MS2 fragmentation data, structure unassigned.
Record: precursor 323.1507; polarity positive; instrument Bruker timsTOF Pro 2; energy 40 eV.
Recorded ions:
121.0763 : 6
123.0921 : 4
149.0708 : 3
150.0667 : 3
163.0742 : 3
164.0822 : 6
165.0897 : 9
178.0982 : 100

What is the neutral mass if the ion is [M+H]+? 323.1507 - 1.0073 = 322.1434 Da.
41 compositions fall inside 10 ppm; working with C18H18N4O2 (+1.4 ppm; RDBE 12).
Observed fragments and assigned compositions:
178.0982 C9H12N3O+, loss of C9H7NO
164.0822 C8H10N3O+, loss of C10H9NO
149.0708 C8H9N2O+, loss of C10H10N2O
123.0921 C7H11N2+, loss of C11H8N2O2
121.0763 C7H9N2+, loss of C11H10N2O2
Substructure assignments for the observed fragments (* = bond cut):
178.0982 *CN1CCc2nn(C)c(=O)cc2C1
164.0822 *N1CCc2nn(C)c(=O)cc2C1
149.0708 *CCc1nn(C)c(=O)cc1C*
ID: Cn1nc2c(cc1=O)CN(Cc1cc(-c3ccccc3)no1)CC2  FORMULA: C18H18N4O2
